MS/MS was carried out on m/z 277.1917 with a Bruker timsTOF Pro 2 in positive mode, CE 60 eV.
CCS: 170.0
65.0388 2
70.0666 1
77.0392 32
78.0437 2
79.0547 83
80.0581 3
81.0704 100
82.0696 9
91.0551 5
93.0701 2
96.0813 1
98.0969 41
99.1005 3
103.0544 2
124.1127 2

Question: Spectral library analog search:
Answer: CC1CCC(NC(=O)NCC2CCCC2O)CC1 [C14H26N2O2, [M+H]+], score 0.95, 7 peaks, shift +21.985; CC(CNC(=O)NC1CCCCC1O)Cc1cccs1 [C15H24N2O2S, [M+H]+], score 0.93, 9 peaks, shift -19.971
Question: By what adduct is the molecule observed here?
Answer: [M+H]+
Question: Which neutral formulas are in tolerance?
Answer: C13H25FN2O3 (-1.8 ppm), C16H24N2O2 (+2.3 ppm), C14H29O3P (-3.6 ppm), C15H29ClO2 (-4.3 ppm), C13H28N2O2S (-9.9 ppm); 8 CHNOPSFCl formulas within 10 ppm
Question: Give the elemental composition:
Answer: C16H24N2O2
Question: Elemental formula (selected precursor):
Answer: C16H25N2O2+
Question: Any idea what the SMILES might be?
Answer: CC(=O)NC1CCC(NCCOc2ccccc2)CC1
Question: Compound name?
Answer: N-{4-[(2-phenoxyethyl)amino]cyclohexyl}acetamide
